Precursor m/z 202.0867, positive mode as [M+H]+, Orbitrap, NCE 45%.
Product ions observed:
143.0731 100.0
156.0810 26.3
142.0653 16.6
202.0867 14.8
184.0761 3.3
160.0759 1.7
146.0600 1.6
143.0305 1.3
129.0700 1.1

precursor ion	C12H12NO2+
fragments	184.0761 C12H10NO+; 156.0810 C11H10N+; 143.0731 C10H9N+; 142.0653 C10H8N+
formula	C12H11NO2
smiles	O=C(O)CCc1ccc2cccnc2c1
name	3-(quinolin-7-yl)propanoic acid
